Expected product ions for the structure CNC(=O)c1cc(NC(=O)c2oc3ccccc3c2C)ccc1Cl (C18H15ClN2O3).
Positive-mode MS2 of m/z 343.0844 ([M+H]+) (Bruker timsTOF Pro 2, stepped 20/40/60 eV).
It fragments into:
343.084:28 312.043:91 284.048:4 269.022:6 249.078:4 220.077:2 211.028:5 179.985:7 159.045:100 147.056:2 133.066:4 131.050:5 123.996:2 115.055:3 105.071:7 103.055:21 77.039:9
